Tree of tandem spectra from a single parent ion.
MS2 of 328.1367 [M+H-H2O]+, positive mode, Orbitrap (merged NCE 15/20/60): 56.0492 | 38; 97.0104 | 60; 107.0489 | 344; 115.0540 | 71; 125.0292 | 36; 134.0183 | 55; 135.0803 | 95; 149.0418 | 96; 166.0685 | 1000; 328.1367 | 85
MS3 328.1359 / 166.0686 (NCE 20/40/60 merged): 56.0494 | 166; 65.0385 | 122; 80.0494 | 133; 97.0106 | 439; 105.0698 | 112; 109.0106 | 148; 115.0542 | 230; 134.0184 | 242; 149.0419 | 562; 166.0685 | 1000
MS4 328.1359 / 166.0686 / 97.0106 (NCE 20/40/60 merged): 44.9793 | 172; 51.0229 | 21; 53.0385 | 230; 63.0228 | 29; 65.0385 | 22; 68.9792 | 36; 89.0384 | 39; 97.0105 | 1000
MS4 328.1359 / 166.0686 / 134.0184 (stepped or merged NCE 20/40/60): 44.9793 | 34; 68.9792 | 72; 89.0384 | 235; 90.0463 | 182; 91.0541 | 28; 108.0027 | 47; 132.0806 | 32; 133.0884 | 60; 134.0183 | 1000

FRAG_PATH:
C19H22NO2S+, minus C10H10O2 gives C9H12NS+, minus C4H7N gives C5H5S+
C19H22NO2S+, minus C10H10O2 gives C9H12NS+, minus CH6N gives C8H6S+
- Give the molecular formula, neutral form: C19H23NO3S
- Which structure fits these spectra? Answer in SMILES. CCOc1ccc(CC(=O)NCC(O)(c2cccs2)C2CC2)cc1
